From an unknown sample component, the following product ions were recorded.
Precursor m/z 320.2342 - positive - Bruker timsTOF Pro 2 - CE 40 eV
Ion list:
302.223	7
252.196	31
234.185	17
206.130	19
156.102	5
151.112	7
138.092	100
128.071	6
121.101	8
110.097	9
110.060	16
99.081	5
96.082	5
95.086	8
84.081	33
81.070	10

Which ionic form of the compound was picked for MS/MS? [M+H]+
Proposed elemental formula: C18H29N3O2
What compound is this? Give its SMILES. C1(CC2(O)CCCCC2)CCCCN1C(=O)CCn1ccnc1
